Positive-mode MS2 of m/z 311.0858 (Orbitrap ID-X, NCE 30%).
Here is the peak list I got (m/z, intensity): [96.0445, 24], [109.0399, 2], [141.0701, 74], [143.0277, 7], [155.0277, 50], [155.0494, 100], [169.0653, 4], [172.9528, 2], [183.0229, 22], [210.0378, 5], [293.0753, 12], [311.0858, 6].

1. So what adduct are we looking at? [M+H]+
2. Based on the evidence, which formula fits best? C17H14N2O2S
3. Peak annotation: 155.0494 C11H7O+; 155.0277 C6H7N2OS+; 141.0701 C11H9+
4. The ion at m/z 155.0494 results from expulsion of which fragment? C6H8N2OS
5. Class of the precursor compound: Naphthalenes
6. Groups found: ketone, thioether, benzene ring, pyrimidine
7. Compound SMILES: Cc1cc(=O)nc(SCC(=O)c2cccc3ccccc23)[nH]1
